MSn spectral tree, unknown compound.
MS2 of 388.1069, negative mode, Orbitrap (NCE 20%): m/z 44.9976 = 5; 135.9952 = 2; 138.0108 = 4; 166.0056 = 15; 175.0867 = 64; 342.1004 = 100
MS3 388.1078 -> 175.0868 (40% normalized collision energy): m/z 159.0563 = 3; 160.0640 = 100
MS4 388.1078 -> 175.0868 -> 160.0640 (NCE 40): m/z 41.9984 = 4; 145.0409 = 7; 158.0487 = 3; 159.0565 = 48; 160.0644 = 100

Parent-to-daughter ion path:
C19H19ClN3O4- -(C9H8ClNO3)-> C10H11N2O- -(CH3)-> C9H8N2O-
Adduct:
[M+HCOO]-
Q: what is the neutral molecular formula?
C18H18ClN3O2
Give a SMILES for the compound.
CN1C(=O)CCc2cc(NC(=O)NCc3ccc(Cl)cc3)ccc21
